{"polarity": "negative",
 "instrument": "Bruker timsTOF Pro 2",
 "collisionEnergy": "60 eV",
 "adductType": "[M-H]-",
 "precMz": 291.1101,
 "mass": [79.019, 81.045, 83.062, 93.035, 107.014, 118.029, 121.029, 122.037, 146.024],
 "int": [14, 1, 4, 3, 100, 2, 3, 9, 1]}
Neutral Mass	292.1172
Formula	C13H16N4O4
Precursor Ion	C13H15N4O4-
Rdbe	8
Smiles	CCCn1nnnc1COc1ccc(C(=O)O)cc1OC
Name	3-methoxy-4-[(1-propyl-1H-1,2,3,4-tetrazol-5-yl)methoxy]benzoic acid
